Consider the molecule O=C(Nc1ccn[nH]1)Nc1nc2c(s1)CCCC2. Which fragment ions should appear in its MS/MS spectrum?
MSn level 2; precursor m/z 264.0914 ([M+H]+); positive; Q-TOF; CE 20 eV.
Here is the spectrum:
**BIG PEAKS, over 30%** 155.064
**MID-SIZE PEAKS, 5 to 30%** 84.056 110.035 181.043 264.092
